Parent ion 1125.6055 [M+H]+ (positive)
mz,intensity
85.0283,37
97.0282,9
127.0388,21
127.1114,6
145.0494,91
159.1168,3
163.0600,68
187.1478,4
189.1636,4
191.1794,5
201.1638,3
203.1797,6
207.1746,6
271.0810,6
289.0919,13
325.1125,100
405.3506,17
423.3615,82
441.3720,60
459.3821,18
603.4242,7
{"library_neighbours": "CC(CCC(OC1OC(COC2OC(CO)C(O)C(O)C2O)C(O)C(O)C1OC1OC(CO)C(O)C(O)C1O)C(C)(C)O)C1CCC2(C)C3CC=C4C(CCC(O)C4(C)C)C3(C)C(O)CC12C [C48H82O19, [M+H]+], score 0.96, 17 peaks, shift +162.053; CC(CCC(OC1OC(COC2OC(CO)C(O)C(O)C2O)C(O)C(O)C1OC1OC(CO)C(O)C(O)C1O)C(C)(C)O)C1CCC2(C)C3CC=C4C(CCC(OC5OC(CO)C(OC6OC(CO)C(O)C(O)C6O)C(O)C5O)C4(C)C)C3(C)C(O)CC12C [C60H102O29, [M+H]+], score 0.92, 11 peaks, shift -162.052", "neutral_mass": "1124.5979", "formula": "C54H92O24", "precursor_ion": "C54H93O24+", "fragments": "603.4242 C36H59O7+; 163.0600 C6H11O5+; 145.0494 C6H9O4+; 127.0388 C6H7O3+; 97.0282 C5H5O2+; 85.0283 C4H5O2+", "np_class": "Terpenoids; Triterpenoids", "groups": "alcohol; glycoside; steroid-type tetracycle", "name": "Siamenoside I", "smiles": "CC(CCC(OC1OC(COC2OC(CO)C(O)C(O)C2O)C(O)C(O)C1OC1OC(CO)C(O)C(O)C1O)C(C)(C)O)C1CCC2(C)C3CC=C4C(CCC(OC5OC(CO)C(O)C(O)C5O)C4(C)C)C3(C)C(O)CC12C", "main_genus": "Siraitia", "instrument": "Orbitrap ID-X", "collision_energy": "NCE 20%"}
